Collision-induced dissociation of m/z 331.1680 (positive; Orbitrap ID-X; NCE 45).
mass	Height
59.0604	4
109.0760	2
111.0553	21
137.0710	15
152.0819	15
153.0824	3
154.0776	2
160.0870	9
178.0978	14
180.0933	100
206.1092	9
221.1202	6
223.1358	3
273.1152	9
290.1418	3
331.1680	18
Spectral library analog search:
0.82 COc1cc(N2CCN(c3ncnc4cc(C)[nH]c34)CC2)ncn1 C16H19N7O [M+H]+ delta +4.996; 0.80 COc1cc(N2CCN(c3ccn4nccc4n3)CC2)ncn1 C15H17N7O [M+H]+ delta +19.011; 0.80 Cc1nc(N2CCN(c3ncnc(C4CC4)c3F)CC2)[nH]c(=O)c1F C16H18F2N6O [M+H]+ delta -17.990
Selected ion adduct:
[M+H]+
Possible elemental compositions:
C16H19FN6O (+0.9 ppm), C13H28F2N2OS2 (-1.2 ppm), C15H23F5O2 (-3.3 ppm); 25 CHNOPSFCl formulas within 5 ppm
Elemental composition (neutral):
C16H19FN6O
Which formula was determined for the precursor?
C16H20FN6O+
Proposed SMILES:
Cn1cnc(N2CCN(c3ncnc(C4CC4)c3F)CC2)cc1=O
